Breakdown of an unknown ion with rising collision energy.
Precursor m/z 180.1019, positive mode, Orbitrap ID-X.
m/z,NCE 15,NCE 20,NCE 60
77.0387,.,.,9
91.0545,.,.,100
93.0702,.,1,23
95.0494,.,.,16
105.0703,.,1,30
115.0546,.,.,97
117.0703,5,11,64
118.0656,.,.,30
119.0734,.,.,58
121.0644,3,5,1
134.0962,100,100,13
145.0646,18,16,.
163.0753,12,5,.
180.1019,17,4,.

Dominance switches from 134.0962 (C9H12N+) to 91.0545 (C7H7+) across the collision energy range.
ADDUCT	[M+H]+
FRAGMENTS	163.0753 C10H11O2+; 145.0646 C10H9O+; 134.0962 C9H12N+; 119.0734 C8H9N+; 118.0656 C8H8N+; 117.0703 C9H9+; 115.0546 C9H7+; 105.0703 C8H9+
FORMULA	C10H13NO2
SMILES	c1(C)ccccc1CC(N)C(=O)O
